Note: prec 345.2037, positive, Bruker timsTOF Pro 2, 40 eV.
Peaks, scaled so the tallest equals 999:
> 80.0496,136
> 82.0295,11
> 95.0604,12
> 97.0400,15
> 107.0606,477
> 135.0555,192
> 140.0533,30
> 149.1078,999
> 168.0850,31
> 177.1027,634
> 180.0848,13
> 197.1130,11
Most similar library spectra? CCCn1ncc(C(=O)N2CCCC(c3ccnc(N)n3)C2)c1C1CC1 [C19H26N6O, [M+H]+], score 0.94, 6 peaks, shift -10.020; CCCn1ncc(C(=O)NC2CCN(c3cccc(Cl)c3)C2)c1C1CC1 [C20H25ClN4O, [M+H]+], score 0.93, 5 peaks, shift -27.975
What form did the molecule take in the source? [M+H]+
Formula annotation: C17H24N6O2
Note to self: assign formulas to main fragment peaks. 177.1027 C10H13N2O+; 149.1078 C9H13N2+; 135.0555 C7H7N2O+; 107.0606 C6H7N2+; 80.0496 C5H6N+
Proposed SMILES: CCCn1ncc(C(=O)N2CCCC(c3nc(=O)[nH][nH]3)C2)c1C1CC1
Which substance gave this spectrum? 5-[1-(5-cyclopropyl-1-propyl-1H-pyrazole-4-carbonyl)piperidin-3-yl]-2,3-dihydro-1H-1,2,4-triazol-3-one
